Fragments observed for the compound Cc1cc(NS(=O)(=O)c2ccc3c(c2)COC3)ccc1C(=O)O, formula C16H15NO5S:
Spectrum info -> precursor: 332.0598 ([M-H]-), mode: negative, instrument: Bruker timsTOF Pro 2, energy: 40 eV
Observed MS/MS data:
strong (>30%): 106.066 288.070
medium (5-30%): 105.059 194.097 195.105 196.113 260.075 286.055
Ion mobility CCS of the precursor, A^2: 178.6
